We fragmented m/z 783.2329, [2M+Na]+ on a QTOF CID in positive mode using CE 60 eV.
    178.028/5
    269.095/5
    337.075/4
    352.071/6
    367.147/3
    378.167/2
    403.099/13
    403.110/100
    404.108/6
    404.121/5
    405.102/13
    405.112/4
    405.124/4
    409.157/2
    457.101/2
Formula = C18H21FN2O4S
Groups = sulfonamide, benzene ring, pyridine, pyrrolidine, aryl fluoride
Smiles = C1CCCN1S(=O)(=O)c1ccc(=O)n(CCCOc2ccc(F)cc2)c1
